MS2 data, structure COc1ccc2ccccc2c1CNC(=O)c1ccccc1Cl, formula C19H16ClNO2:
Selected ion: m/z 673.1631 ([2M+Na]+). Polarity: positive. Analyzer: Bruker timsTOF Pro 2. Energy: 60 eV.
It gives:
dominant (>30%): 348.0757 [C19H16ClNNaO2+] | intermediate (5-30%): 142.0754 / 171.0785 / 171.0823 [C12H11O+] | minor (<5%): 140.0717 / 141.0724 / 178.0048
Collision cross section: 242.0
